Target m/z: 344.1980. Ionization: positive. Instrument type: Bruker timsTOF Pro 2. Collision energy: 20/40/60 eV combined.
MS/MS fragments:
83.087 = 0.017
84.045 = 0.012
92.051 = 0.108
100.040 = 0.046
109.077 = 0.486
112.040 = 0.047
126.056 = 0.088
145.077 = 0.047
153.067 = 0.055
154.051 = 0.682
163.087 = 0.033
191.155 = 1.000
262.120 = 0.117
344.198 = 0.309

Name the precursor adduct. [M+H]+
What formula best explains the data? C19H25N3O3
How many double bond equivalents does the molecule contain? 9
Which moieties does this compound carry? amide; imide; pyridine
Resolved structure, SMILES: c1(C)ccc(N(C(=O)CCN2C(=O)CCC2=O)C2CCCCC2)nc1
